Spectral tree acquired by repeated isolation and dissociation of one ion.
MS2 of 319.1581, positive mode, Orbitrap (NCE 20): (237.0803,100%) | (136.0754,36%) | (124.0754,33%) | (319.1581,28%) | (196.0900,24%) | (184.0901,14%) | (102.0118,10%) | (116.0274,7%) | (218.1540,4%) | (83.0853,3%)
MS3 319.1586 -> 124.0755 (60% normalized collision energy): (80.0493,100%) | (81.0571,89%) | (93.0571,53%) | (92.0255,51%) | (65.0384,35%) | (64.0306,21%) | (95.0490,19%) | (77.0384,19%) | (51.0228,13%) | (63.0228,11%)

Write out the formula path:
C16H23N4OS+ -(C9H13N3S)-> C7H10NO+
{"adduct": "[M+H]+", "formula": "C16H22N4OS", "smiles": "COc1cccc(NCc2n[nH]c(=S)n2C2CCCCC2)c1"}
